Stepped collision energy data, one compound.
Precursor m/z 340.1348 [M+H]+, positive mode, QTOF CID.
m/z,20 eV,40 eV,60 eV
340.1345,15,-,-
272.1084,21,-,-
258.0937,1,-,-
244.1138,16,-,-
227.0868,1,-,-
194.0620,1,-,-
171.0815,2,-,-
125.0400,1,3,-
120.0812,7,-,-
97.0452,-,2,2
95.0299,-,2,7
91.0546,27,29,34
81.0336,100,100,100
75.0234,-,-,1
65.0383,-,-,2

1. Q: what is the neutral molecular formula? C20H18FNO3
2. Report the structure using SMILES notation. c1ccccc1CN(Cc1ccco1)C(=O)COc1ccc(F)cc1
